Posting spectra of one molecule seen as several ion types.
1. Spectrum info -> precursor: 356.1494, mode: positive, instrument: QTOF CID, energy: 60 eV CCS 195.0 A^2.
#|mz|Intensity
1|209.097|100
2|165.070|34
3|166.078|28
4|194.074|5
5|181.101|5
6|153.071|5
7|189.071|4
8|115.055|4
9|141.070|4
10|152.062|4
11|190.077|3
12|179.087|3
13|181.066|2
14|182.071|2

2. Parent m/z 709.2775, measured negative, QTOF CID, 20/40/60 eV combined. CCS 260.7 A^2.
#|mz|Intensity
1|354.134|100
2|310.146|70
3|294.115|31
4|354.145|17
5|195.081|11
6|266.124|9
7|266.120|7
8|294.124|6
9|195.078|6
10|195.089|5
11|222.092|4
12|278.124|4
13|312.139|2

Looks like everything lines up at 355.1421 from 356.1494 as [M+H]+, 355.1424 from 709.2775 as [2M-H]- neutral.
Molecular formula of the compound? C20H21NO5. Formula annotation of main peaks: from the [2M-H]- precursor, 354.134 C20H20NO5-; 310.146 C19H20NO3-; 294.115 C18H16NO3-; 266.120 C17H16NO2-; 195.081 C14H11O-. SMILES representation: COC(C)(C(=O)O)C(=O)NCc1ccc(-c2ccc3c(c2)CCO3)cc1. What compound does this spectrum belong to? 2-({[4-(2,3-dihydro-1-benzofuran-5-yl)phenyl]methyl}carbamoyl)-2-methoxy-2-methylacetic acid.
